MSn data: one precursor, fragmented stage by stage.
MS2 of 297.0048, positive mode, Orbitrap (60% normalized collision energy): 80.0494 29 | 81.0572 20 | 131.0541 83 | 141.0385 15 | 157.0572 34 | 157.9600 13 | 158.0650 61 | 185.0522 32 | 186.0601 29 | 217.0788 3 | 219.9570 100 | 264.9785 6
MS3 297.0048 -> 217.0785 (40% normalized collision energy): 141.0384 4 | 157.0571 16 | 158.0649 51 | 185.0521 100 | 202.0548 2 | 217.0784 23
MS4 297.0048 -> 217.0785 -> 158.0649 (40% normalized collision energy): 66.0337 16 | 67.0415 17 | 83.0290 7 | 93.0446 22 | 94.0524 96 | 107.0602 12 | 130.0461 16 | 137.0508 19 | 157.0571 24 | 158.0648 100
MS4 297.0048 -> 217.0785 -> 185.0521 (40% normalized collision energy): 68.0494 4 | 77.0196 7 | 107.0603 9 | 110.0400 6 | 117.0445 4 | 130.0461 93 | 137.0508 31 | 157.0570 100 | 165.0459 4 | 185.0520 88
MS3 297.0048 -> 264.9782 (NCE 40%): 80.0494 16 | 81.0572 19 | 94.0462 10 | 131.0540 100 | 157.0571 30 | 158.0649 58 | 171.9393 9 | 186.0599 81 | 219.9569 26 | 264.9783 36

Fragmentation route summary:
C9H12BrF2N2O2+ -(BrH)-> C9H11F2N2O2+ -(C2H3O2)-> C7H8F2N2+
C9H12BrF2N2O2+ -(BrH)-> C9H11F2N2O2+ -(CH4O)-> C8H7F2N2O+
C9H12BrF2N2O2+ -(CH4O)-> C8H8BrF2N2O+
adduct	[M+H]+
formula	C9H11BrF2N2O2
smiles	COC(=O)c1cc(Br)cn1CC(F)(F)CN
